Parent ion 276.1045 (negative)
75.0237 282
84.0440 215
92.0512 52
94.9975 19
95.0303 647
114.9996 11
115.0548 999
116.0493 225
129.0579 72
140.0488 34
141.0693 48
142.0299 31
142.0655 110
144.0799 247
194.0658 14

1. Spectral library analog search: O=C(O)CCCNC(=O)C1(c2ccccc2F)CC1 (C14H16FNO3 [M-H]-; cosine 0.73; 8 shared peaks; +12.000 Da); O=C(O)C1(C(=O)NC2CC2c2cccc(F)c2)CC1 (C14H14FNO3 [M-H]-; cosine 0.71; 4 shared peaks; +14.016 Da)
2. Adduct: [M-H]-
3. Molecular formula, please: C15H16FNO3
4. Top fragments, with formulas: 115.0548 C9H7-, 95.0303 C6H4F-, 75.0237 C6H3-
5. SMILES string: O=C(O)C1(C(=O)NCC2(c3ccccc3F)CC2)CC1
6. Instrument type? Bruker timsTOF Pro 2
7. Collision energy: 60 eV
8. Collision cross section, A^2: 234.2
